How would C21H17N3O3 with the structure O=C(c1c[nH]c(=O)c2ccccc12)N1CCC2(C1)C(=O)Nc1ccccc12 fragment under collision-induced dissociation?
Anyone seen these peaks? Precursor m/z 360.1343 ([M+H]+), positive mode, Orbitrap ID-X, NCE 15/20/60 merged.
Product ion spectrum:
| Peak m/z | INTENSITY |
| ---: | ---: |
| 189.1023 | 1.00 |
| 160.0757 | 0.35 |
| 172.0394 | 0.21 |
| 144.0444 | 0.08 |
| 44.0495 | 0.07 |
| 360.1343 | 0.06 |
| 132.0808 | 0.06 |
| 89.0386 | 0.05 |
| 162.0550 | 0.03 |
| 132.0444 | 0.03 |
| 144.0808 | 0.03 |
| 146.0600 | 0.03 |
| 172.0756 | 0.03 |
